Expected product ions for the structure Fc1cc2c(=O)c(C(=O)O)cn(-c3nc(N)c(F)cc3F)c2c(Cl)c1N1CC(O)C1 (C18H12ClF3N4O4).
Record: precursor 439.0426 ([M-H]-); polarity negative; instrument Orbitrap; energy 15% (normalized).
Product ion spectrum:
tall | 293.0123; 339.0688 [C17H9F2N4O2-]; 301.0518
medium | 257.0360; 403.0652 [C18H10F3N4O4-]; 383.0584 [C18H9F2N4O4-]; 375.0448 [C17H10ClF2N4O2-]; 275.0464; 319.0613; 288.0383; 213.0464; 419.0344 [C18H10ClF2N4O4-]; 161.9616; 363.0543 [C18H8FN4O4-]
